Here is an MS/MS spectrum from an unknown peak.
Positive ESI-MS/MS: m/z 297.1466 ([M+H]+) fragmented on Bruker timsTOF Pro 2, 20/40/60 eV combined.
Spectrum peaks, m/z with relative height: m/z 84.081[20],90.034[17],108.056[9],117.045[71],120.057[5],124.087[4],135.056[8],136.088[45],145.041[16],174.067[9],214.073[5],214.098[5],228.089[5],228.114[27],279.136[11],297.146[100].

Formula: C15H16N6O
Name: 2-methyl-6-[2-(1H-1,2,4-triazol-3-yl)piperidine-1-carbonyl]pyridine-3-carbonitrile
Smiles: Cc1nc(C(=O)N2CCCCC2c2nc[nH]n2)ccc1C#N
